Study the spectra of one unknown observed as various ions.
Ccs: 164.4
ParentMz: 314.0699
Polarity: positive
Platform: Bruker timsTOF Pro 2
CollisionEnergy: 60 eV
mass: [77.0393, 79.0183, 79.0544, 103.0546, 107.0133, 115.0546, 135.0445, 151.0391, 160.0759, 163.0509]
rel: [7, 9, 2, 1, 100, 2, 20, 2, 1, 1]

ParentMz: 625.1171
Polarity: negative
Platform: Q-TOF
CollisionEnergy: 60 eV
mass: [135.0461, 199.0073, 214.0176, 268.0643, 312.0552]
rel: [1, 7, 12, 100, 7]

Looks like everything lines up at 313.0626 from 314.0699 as [M+H]+; 313.0622 from 625.1171 as [2M-H]- neutral.
{"formula": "C13H15NO6S", "fragments": "from the [2M-H]- precursor, 312.0552 C13H14NO6S-; 268.0643 C12H14NO4S-; 214.0176 C8H8NO4S-; 199.0073 C8H7O4S-", "smiles": "O=C(O)C1CCN(S(=O)(=O)c2ccc3c(c2)OCCO3)C1"}
